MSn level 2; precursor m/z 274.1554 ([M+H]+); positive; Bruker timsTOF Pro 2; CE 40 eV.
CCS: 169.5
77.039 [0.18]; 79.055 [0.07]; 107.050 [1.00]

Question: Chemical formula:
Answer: C15H19N3O2
Question: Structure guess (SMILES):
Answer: Oc1cccc(CNc2nnc(C3CCCCC3)o2)c1
Question: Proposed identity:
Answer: 3-{[(5-cyclohexyl-1,3,4-oxadiazol-2-yl)amino]methyl}phenol
